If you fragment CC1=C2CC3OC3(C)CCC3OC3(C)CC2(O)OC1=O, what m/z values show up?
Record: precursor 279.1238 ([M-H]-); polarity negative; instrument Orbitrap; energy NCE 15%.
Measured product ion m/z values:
57.034:6 71.050:5 123.045:6 125.024:36 126.032:100 151.076:14 163.113:5 165.092:20 217.123:13[C14H17O2-] 235.133:6[C14H19O3-] 261.112:18 279.122:60
